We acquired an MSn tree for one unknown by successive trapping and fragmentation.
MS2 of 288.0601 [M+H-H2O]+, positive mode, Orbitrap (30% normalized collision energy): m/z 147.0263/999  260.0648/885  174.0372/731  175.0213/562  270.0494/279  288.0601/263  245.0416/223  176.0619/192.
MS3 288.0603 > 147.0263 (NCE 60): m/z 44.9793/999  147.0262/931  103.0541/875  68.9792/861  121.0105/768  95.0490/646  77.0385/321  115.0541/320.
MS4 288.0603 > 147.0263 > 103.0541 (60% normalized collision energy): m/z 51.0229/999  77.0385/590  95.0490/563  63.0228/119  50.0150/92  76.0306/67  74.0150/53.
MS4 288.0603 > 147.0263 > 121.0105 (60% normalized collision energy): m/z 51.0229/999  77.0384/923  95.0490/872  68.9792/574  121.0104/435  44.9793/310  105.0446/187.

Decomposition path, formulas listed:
C14H11FN3OS+ -(C5H4FN3O)-> C9H7S+ -(CS)-> C8H7+
C14H11FN3OS+ -(C5H4FN3O)-> C9H7S+ -(C2H2)-> C7H5S+
1. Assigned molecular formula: C14H12FN3O2S
2. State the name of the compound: 2-[(5-fluoropyrimidin-2-yl)amino]-1-(furan-3-yl)-1-(thiophen-2-yl)ethan-1-ol
3. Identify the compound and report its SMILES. OC(CNc1ncc(F)cn1)(c1ccoc1)c1cccs1
